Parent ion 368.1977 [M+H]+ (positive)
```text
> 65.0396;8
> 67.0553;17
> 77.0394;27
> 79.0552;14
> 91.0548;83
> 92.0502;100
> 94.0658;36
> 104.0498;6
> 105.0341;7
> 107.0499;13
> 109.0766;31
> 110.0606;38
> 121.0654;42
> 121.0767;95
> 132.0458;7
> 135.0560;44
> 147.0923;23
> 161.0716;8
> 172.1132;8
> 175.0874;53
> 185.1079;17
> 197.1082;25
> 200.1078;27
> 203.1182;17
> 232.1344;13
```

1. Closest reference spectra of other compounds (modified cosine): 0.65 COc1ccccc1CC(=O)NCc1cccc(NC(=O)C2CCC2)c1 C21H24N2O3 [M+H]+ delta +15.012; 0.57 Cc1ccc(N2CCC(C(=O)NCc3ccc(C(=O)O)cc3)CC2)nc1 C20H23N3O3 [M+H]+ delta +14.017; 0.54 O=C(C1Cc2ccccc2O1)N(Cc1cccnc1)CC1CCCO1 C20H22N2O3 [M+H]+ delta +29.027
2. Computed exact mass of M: 367.1896
3. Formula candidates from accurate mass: C21H25N3O3 (+2.3 ppm), C15H26N7O2P (+5.1 ppm), C16H25F4N3O2 (+5.8 ppm); 46 CHNOPSFCl formulas within 10 ppm
4. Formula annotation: C21H25N3O3
5. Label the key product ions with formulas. 121.0767 C7H9N2+; 92.0502 C6H6N+; 91.0548 C7H7+
6. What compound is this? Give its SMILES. COC(C(=O)N1CCCC(C(=O)Nc2cccc(C)n2)C1)c1ccccc1
7. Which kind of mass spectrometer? Bruker timsTOF Pro 2
8. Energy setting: 60 eV
9. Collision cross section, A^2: 182.8
